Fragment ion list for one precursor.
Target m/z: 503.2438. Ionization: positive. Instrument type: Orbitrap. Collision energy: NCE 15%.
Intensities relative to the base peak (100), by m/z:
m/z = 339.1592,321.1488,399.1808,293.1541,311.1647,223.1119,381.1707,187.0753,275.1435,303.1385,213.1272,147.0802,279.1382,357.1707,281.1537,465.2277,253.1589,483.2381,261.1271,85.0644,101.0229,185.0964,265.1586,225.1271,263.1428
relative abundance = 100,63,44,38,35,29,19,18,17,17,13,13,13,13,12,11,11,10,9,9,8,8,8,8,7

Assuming [M+H]+, what neutral mass results? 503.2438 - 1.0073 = 502.2365 Da.
131 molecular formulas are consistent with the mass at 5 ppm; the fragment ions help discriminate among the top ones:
C28H35FO7 -0.3 ppm, 100%
C24H34N6O4S +0.6 ppm, 92%
C22H36F2N6OS2 +1.0 ppm, 84%
C23H36ClFN4O5 +1.4 ppm, 91%
C22H36FN4O6P +1.7 ppm, 95%
C28H35FO7 (-0.3 ppm, RDBE 11) gives the best fit to the product ions.
Annotated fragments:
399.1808 C23H27O6+, loss of C5H9FO
339.1592 C21H23O4+, loss of C7H13FO3
321.1488 C21H21O3+, loss of C7H15FO4
311.1647 C20H23O3+, loss of C8H13FO4
223.1119 C16H15O+, loss of C12H21FO6
Identified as amcinonide (C28H35FO7); SMILES: CC12CC(O)C3(F)C(CCC4=CC(=O)C=CC43C)C1CC1OC3(CCCC3)OC12C(=O)COC(C)=O
What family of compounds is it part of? Lipids and lipid-like molecules > Steroids and steroid derivatives > Pregnane steroids
